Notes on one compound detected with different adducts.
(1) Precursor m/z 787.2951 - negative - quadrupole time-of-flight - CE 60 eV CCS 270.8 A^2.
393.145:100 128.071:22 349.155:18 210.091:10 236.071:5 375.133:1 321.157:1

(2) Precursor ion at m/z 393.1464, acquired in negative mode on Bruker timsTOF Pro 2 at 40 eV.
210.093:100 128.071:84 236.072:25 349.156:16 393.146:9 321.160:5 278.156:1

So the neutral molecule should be 394.1512 from 787.2951 as [2M-H]-, 394.1537 from 393.1464 as [M-H]-.
Formula	C22H22N2O5
Fragments	from the [2M-H]- precursor, 393.145 C22H21N2O5-; 349.155 C21H21N2O3-; 236.071 C15H10NO2-; 210.091 C14H12NO-; 128.071 C6H10NO2-
Smiles	O=C(C(=O)Nc1cccc(-c2ccc3c(c2)CCO3)c1)N1CCC(C(=O)O)CC1
Name	1-({[3-(2,3-dihydro-1-benzofuran-5-yl)phenyl]carbamoyl}carbonyl)piperidine-4-carboxylic acid
